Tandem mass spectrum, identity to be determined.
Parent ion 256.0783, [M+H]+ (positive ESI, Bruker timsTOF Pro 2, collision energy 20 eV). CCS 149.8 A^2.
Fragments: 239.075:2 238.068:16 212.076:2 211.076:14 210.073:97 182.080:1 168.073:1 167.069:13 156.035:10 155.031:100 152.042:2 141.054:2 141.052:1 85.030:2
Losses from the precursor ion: H2O (water) to 238.068, CH2O2 (formic acid (or H2O + CO)) to 210.073
Which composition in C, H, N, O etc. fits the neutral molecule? C12H11F2NO3
Structure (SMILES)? c1c(F)c(C)cc(F)c1C(=O)NC1(C(=O)O)CC1
Give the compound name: 1-(2,5-difluoro-4-methylbenzamido)cyclopropane-1-carboxylic acid
